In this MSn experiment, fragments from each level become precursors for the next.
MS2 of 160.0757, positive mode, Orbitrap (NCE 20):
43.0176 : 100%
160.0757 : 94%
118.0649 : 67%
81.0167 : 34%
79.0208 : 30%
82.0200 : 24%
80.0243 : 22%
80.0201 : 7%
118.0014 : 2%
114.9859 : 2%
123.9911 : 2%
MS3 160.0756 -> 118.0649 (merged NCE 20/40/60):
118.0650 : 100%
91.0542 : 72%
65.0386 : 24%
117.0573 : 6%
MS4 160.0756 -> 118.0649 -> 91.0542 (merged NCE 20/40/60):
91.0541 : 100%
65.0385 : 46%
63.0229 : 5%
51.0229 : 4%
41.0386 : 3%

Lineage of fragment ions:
C10H10NO+ -(C2H2O)-> C8H8N+ -(CHN)-> C7H7+
adduct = [M+H]+
formula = C10H9NO
smiles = c1[nH]c2ccccc2c1C(C)=O
name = 3-Acetylindole
reported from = Strychnos cathayensis
